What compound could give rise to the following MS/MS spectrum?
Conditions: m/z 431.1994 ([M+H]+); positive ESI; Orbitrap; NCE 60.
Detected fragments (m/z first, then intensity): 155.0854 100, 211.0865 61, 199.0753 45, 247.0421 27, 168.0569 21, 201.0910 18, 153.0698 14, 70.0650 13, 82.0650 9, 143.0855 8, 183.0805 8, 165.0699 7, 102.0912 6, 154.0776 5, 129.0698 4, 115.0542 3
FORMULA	C23H30N2O4S
GROUPS	methoxy, tertiary amine, sulfonamide, benzene ring, piperidine, pyrrolidine
SMILES	COC1CCN(C2CCN(S(=O)(=O)c3ccc(Oc4cccc(C)c4)cc3)CC2)C1
